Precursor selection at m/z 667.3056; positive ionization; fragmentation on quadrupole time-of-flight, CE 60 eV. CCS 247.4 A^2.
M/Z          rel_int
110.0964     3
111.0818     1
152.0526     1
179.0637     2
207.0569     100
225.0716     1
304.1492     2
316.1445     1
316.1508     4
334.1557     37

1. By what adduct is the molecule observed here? [2M+H]+
2. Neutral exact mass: 333.1489
3. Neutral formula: C17H20FN3O3
4. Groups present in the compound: amide; urea; benzene ring; piperidine; aryl fluoride
5. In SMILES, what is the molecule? O=C(c1cc(N2CCNC2=O)ccc1F)N1CCC2OCCC2C1
